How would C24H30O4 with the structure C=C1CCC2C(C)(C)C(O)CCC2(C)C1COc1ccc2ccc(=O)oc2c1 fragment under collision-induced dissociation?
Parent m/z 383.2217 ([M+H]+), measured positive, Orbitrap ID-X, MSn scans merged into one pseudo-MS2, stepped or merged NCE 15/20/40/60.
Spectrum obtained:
(91.054 15)  (105.070 15)  (107.049 48)  (109.101 16)  (119.086 15)  (163.039 100)  (203.180 69)  (365.211 26)
